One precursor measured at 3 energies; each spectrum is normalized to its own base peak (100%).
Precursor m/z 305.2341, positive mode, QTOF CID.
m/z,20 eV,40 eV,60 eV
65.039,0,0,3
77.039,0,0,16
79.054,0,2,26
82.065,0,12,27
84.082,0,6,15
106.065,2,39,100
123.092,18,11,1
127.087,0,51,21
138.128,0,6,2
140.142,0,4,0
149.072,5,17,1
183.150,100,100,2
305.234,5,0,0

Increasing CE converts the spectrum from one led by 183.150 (C10H19N2O+) to one led by 106.065 (C7H8N+).
1. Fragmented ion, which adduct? [M+H]+
2. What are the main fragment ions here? 183.150 C10H19N2O+; 149.072 C8H9N2O+; 127.087 C6H11N2O+; 123.092 C7H11N2+; 106.065 C7H8N+; 84.082 C5H10N+; 82.065 C5H8N+; 79.054 C6H7+
3. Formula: C17H28N4O
4. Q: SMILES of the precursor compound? Cc1cccnc1CNC(=O)NCC1CCN(CC(C)C)C1
5. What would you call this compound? 3-{[1-(2-methylpropyl)pyrrolidin-3-yl]methyl}-1-[(3-methylpyridin-2-yl)methyl]urea
